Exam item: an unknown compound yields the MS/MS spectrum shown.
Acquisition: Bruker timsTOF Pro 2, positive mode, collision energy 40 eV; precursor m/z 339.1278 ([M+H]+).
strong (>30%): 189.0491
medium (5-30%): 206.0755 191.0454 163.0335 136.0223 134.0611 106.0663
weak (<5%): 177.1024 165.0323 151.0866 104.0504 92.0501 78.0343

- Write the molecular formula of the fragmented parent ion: C18H19N4OS+
- Assign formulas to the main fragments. 206.0755 C10H12N3S+, 189.0491 C10H9N2S+, 163.0335 C8H7N2S+, 151.0866 C8H11N2O+, 134.0611 C8H8NO+, 106.0663 C7H8N+, 92.0501 C6H6N+
- Anyone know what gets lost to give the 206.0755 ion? C8H7NO
- Write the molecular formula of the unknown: C18H18N4OS
- Substructure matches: amide; pyridine; thiazole
- Suggested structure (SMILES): c1(-c2csc(C(C)NC(=O)CCc3cccnc3)n2)ccncc1
